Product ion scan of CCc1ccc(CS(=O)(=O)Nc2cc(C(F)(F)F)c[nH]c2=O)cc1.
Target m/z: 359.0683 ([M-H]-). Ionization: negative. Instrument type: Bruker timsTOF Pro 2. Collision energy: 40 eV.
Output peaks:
63.9626 <3%> <O2S->; 148.0257 <23%>; 149.0093 <3%>; 157.0225 <14%>; 176.0203 <100%>; 177.0280 <39%> <C6H4F3N2O->
Collision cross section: 171.3
